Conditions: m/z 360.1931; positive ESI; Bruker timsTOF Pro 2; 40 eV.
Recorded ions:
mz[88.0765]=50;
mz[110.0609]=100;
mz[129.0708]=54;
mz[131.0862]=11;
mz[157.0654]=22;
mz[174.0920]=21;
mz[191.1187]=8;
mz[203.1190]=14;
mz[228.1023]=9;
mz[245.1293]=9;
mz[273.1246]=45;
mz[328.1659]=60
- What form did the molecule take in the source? [M+H]+
- Determine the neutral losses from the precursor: CH4O (methanol) to 328.1659
- Provide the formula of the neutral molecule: C19H25N3O4
- Groups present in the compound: amide, lactam, methoxy, benzene ring, pyrrolidine
- Resolved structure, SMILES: C(COC)N1CC(C(=O)N2CC(C(N)=O)C(c3ccccc3)C2)CC1=O
